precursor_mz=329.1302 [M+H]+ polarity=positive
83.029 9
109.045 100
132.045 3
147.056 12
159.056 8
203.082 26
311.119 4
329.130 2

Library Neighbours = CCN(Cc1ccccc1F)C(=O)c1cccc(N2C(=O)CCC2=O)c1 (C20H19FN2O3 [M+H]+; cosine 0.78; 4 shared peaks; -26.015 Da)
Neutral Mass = 328.1223
Candidate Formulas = C11H23ClFN4O2P (-0.6 ppm), C9H19F2N6O3P (+1.5 ppm), C18H17FN2O3 (+1.8 ppm), C13H17F5N2O2 (+5.8 ppm), C8H21ClN8O2S (+9.9 ppm); 60 CHNOPSFCl formulas within 10 ppm
Formula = C18H17FN2O3
Fragments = 311.119 C18H16FN2O2+; 203.082 C11H11N2O2+; 159.056 C9H7N2O+; 109.045 C7H6F+
Rdbe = 11
Smiles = O=c1c2ccccc2cnn1CC(O)COCc1ccccc1F
Instrument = Bruker timsTOF Pro 2
Collision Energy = stepped 20/40/60 eV
Ccs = 167.7
